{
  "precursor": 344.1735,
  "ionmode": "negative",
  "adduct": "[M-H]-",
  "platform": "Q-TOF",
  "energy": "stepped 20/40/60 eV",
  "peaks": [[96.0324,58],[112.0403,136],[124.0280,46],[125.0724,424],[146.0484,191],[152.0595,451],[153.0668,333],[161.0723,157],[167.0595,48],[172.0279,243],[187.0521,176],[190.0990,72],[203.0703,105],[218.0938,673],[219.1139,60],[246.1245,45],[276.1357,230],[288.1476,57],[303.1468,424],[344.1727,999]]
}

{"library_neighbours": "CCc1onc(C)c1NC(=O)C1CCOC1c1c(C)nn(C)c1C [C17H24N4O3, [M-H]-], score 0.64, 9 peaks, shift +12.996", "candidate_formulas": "C17H23N5O3 (+2.0 ppm), C9H28ClN9OS (-5.3 ppm), C14H29F2NO4S (+6.5 ppm), C11H28ClN5O5 (+8.3 ppm), C22H23N3O (-9.7 ppm); 37 CHNOPSFCl formulas within 10 ppm", "formula": "C17H23N5O3", "neutral_losses": "C2H3N (acetonitrile) to 303.1468", "smiles": "n1(C)ncc(C2C(C(=O)Nc3c(C)noc3CC)CC(=O)N2C)c1C"}
